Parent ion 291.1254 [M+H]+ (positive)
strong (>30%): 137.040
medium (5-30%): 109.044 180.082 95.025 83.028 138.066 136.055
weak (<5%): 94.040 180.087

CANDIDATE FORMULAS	C14H15FN4O2 (+0.8 ppm), C9H15F5N4O (+5.2 ppm), C13H20ClFN2O2 (-5.6 ppm), C7H20F2N6S2 (+7.7 ppm), C15H24Cl2O (-7.9 ppm); 32 CHNOPSFCl formulas within 10 ppm
FORMULA	C14H15FN4O2
FRAGMENTS	180.082 C10H11FNO+, 138.066 C6H8N3O+, 137.040 C8H6FO+, 109.044 C7H6F+, 95.025 C4H3N2O+
SMILES	Cc1ccc(F)c(C(=O)NCCNC(=O)c2ccn[nH]2)c1
NAME	2-fluoro-5-methyl-N-{2-[(1H-pyrazol-5-yl)formamido]ethyl}benzamide
INSTRUMENT	Bruker timsTOF Pro 2
COLLISION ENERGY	40 eV
CCS	257.7
